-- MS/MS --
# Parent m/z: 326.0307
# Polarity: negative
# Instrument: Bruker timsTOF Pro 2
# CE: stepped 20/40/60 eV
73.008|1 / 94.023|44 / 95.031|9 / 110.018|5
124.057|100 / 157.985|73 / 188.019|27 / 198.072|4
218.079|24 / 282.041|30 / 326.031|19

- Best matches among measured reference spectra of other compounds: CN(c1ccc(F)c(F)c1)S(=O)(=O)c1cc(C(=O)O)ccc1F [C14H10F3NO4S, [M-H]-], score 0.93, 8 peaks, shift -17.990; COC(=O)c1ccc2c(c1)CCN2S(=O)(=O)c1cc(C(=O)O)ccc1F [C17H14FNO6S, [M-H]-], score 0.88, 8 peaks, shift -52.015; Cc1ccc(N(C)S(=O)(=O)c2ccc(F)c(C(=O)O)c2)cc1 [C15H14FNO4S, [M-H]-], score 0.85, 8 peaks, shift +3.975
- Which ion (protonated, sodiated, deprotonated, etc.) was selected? [M-H]-
- Formula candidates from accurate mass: C11H6N9O2P (-0.7 ppm), C14H11F2NO4S (+0.9 ppm), C10H11F2NO9 (-6.8 ppm); 83 CHNOPSFCl formulas within 10 ppm
- What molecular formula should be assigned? C14H11F2NO4S
- Ion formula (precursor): C14H10F2NO4S-
- Can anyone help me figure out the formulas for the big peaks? 282.041 C13H10F2NO2S-, 188.019 C7H7FNO2S-, 157.985 C6H3FO2S-, 124.057 C7H7FN-
- Top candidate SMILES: CN(c1ccccc1F)S(=O)(=O)c1cc(C(=O)O)ccc1F
